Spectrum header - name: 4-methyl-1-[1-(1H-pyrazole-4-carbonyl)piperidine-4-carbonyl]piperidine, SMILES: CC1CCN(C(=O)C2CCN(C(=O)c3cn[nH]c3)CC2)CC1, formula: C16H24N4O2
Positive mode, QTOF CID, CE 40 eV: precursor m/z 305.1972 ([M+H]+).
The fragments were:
# Ion m/z	norm. int. (%)
84.081	23
94.065	3
95.025	100
100.113	76
112.076	93
178.098	6
194.155	6
211.182	16
237.160	3
